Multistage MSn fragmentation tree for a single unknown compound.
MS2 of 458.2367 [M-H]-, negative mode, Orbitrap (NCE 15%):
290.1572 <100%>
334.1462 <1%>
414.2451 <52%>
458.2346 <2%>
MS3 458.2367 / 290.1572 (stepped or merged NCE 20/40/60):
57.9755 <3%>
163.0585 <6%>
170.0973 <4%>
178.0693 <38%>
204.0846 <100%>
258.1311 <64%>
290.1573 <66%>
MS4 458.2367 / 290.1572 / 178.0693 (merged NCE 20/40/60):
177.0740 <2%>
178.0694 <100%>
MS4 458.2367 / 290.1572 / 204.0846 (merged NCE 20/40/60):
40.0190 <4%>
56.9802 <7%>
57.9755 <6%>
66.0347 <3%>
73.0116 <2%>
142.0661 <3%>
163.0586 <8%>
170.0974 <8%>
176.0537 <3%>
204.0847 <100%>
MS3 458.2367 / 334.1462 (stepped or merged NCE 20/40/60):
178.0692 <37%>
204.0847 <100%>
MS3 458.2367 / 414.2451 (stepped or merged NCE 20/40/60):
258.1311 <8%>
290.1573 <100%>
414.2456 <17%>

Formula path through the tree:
C26H36NO4S-, minus C9H12O3 gives C17H24NOS-, minus C7H12O gives C10H12NS-
C26H36NO4S-, minus C9H12O3 gives C17H24NOS-, minus C5H10O gives C12H14NS-
C26H36NO4S-, minus CO2 gives C25H36NO2S-
- Top-ranked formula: C26H37NO4S
- Please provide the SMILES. c1c(C2=CCCCC2)sc(C(=O)O)c1N(C(=O)C1CCC(C)CC1)C1CCC(OC)CC1
